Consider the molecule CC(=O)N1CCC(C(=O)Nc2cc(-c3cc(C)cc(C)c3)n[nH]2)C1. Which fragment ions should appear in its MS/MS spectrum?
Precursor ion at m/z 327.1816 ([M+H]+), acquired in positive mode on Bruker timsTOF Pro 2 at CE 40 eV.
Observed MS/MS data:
m/z,Abundance
98.061,0.24
146.098,0.05
147.094,0.03
171.093,0.04
188.119,1.00
200.119,0.05
238.135,0.03
267.161,0.08
